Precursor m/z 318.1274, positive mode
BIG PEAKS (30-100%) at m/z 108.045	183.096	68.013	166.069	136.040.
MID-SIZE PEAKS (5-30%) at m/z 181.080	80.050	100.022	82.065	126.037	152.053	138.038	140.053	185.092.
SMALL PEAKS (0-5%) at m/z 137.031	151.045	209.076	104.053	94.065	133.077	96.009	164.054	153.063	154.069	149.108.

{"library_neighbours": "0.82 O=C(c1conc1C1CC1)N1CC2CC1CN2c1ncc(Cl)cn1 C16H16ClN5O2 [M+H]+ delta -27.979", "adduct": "[M+H]+", "formula": "C16H19N3O2S", "fragments": "183.096 C9H15N2S+, 181.080 C9H13N2S+, 166.069 C9H12NS+, 136.040 C7H6NO2+, 108.045 C6H6NO+, 100.022 C4H6NS+, 80.050 C5H6N+, 68.013 C3H2NO+", "smiles": "Cc1csc(C2CCN(C(=O)c3conc3C3CC3)CC2)n1", "instrument": "Bruker timsTOF Pro 2", "collision_energy": "40 eV", "ccs": "170.7"}
